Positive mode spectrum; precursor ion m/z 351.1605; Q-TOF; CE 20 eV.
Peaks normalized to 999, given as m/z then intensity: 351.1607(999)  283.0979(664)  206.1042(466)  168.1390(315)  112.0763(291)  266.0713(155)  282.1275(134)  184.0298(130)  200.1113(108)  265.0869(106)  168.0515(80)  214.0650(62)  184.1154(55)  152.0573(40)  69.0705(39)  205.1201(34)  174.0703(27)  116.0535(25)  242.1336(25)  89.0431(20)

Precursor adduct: [M+H]+
Assigned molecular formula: C15H22N6O2S
Propose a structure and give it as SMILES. n1nc(Cn2cncn2)oc1SC(C(=O)NC1CCCC1)C(C)C
